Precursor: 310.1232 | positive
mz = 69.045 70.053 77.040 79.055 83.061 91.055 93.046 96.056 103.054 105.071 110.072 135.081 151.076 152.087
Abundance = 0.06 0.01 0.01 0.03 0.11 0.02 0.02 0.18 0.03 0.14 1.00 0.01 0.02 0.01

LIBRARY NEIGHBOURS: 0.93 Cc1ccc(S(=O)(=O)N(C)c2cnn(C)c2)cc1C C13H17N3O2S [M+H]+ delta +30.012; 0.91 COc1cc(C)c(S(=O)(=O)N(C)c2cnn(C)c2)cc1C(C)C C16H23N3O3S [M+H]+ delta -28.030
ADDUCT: [M+H]+
CANDIDATE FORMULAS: C14H19N3O3S (+3.9 ppm), C9H20ClN7OS (+6.7 ppm), C9H17F2N7OS (-7.8 ppm), C14H22ClF2NS (+9.6 ppm); 39 CHNOPSFCl formulas within 10 ppm
FORMULA: C14H19N3O3S
RDBE: 7
SMILES: COc1c(C)cc(S(=O)(=O)N(C)c2cnn(C)c2)cc1C
INSTRUMENT: Bruker timsTOF Pro 2
COLLISION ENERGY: 40 eV
CCS: 177.8
